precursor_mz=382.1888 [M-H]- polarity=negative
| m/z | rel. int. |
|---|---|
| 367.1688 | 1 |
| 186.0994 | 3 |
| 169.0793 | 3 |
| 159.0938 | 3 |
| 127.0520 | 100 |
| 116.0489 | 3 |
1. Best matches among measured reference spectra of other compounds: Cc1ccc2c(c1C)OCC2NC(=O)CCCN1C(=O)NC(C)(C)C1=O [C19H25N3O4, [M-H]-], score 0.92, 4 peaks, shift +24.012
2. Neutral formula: C20H25N5O3
3. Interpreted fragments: 159.0938 C10H11N2-; 127.0520 C5H7N2O2-
4. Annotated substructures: amide, imide, urea, benzene ring, pyrazole
5. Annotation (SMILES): CC1(C)NC(=O)N(CCCC(=O)NCCc2cnn(-c3ccccc3)c2)C1=O
6. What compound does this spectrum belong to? 4-(4,4-dimethyl-2,5-dioxoimidazolidin-1-yl)-N-[2-(1-phenyl-1H-pyrazol-4-yl)ethyl]butanamide
7. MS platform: Bruker timsTOF Pro 2
8. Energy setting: 60 eV
9. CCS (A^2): 200.4
